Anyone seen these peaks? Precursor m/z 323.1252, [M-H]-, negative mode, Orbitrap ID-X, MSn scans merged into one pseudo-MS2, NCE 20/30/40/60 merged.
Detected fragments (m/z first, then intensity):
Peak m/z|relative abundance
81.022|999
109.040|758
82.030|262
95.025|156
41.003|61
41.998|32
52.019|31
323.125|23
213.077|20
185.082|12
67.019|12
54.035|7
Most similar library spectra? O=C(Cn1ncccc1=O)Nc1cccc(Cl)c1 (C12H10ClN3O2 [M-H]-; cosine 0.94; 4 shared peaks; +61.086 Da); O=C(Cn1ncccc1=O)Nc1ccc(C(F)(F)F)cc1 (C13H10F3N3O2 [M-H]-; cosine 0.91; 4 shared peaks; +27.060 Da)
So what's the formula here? C16H16N6O2
Degree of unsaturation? 12
Contained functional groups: amide, pyridine, pyrazole
Putative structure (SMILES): Cn1nccc1-c1cncc(CNC(=O)Cn2ncccc2=O)c1
